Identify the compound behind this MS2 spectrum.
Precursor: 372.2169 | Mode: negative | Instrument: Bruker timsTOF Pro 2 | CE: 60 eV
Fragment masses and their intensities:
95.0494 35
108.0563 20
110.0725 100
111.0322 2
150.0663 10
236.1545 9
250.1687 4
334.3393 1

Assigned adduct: [M+Cl]-. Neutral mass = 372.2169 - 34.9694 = 337.2475 Da.
10 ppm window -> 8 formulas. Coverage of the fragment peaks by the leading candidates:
C17H31N5O2 -0.8 ppm, 99%
C12H32ClN9 +1.7 ppm, 8%
C15H30F3N5 +6.4 ppm, 9%
Result: C17H31N5O2 explains the most MS/MS signal at -0.8 ppm, RDBE 5.
My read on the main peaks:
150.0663 C7H8N3O-, loss of C10H23ClN2O
110.0725 C5H8N3-, loss of C12H23ClN2O2
108.0563 C5H6N3-, loss of C12H25ClN2O2
95.0494 C6H7O-, loss of C11H24ClN5O
Compound: Cc1cc(NC(=O)CN2CCN(CC(O)C(C)(C)C)CC2)n(C)n1; Formula: C17H31N5O2
